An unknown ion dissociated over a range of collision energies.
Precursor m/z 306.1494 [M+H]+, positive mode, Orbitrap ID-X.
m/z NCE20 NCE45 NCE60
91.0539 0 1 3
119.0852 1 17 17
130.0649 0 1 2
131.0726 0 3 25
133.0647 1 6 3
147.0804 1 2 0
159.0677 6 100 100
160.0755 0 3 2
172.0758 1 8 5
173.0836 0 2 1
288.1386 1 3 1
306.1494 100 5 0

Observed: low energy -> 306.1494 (C20H20NO2+) base peak; high energy -> 159.0677 (C10H9NO+) base peak.
1. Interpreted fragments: 159.0677 C10H9NO+, 131.0726 C9H9N+, 119.0852 C9H11+
2. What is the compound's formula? C20H19NO2
3. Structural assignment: Cc1ccc2cccc(OCC(=O)c3ccc(C)c(C)c3)c2n1
